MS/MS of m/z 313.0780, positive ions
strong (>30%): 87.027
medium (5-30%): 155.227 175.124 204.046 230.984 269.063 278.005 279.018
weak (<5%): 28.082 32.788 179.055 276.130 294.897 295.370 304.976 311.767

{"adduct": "[M+H]+", "formula": "C14H17ClN2O2S", "fragments": "175.124 C11H15N2+; 87.027 C4H7S+", "name": "N'-(2-chloro-4-methylphenyl)-N-methyl-N-(thiolan-3-yl)ethanediamide", "smiles": "Cc1ccc(NC(=O)C(=O)N(C)C2CCSC2)c(Cl)c1", "instrument": "Bruker timsTOF Pro 2", "collision_energy": "20 eV", "ccs": "248.4"}
